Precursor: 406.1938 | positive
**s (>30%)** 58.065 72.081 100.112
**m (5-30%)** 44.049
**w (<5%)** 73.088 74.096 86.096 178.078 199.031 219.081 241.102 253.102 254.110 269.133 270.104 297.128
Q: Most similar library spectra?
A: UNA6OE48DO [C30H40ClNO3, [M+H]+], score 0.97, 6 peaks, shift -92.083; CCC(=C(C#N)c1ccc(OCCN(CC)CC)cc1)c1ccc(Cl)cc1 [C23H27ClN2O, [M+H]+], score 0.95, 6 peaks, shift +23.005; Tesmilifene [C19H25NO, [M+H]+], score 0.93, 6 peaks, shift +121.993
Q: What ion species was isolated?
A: [M+H]+
Q: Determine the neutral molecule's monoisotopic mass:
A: 405.1859
Q: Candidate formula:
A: C26H28ClNO
Q: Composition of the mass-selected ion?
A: C26H29ClNO+
Q: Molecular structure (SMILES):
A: CCN(CC)CCOc1ccc(C(=C(Cl)c2ccccc2)c2ccccc2)cc1
Q: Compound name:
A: Enclomiphene
Q: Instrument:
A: Orbitrap ID-X
Q: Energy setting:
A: NCE 45
